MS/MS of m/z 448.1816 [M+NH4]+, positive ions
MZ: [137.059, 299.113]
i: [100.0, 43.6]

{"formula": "C19H26O11", "rdbe": "7", "class": "Organooxygen compounds / Carbohydrates and carbohydrate conjugates", "name": "Bungeiside C", "smiles": "CC(=O)c1ccc(OC2OC(COC3OCC(O)C(O)C3O)C(O)C(O)C2O)cc1", "main_family": "Asteraceae", "instrument": "Orbitrap ID-X", "collision_energy": "15% (normalized)"}
